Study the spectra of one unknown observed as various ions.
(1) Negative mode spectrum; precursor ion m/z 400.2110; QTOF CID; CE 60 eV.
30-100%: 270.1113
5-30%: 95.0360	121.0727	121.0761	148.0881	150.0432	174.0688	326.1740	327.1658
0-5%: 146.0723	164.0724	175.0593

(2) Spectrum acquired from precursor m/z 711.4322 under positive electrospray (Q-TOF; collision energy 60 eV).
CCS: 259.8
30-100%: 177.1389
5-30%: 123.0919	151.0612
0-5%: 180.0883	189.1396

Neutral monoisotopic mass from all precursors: 355.2128 from 400.2110 as [M+HCOO]-; 355.2125 from 711.4322 as [2M+H]+.
{"formula": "C18H25N7O", "fragments": "from the [2M+H]+ precursor, 180.0883 C7H10N5O+, 177.1389 C11H17N2+, 151.0612 C6H7N4O+, 123.0919 C7H11N2+", "smiles": "CC1(C)CN(C(=O)c2nc3n(n2)CCCN3)C1c1nccn1CC1CC1"}
